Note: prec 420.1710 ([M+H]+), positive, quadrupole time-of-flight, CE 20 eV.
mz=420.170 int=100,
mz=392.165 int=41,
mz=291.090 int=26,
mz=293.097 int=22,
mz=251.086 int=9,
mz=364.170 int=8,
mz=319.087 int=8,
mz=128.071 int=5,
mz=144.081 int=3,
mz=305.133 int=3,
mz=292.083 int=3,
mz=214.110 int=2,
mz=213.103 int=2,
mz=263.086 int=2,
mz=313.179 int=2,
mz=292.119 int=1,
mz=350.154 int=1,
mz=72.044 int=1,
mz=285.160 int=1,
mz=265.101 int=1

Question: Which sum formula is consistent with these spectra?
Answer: C19H25N5O4S
Question: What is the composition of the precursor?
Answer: C19H26N5O4S+
Question: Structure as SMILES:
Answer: Cc1c(C(=O)N2CCOCC2C)nnn1-c1cccc2c1CCN(S(C)(=O)=O)C2
